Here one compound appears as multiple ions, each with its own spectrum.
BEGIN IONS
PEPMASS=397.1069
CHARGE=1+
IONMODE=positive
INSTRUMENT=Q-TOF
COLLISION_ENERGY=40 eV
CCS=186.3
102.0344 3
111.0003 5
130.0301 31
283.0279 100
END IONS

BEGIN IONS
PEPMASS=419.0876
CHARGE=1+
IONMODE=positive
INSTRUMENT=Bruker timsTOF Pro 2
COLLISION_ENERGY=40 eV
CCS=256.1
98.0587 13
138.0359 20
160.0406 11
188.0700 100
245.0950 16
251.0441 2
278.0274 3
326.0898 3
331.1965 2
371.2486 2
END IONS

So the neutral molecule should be 396.0996 from 397.1069 as [M+H]+, 396.0984 from 419.0876 as [M+Na]+.
Formula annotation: C20H17ClN4O3
Major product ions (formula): from the [M+H]+ precursor, 283.0279 C15H8ClN2O2+; 130.0301 C8H4NO+; 111.0003 C6H4Cl+; 102.0344 C7H4N+
Give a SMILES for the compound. c1ccc(C(=O)N2CC(C(=O)NC)C2)c(-c2nc(-c3cccc(Cl)c3)no2)c1
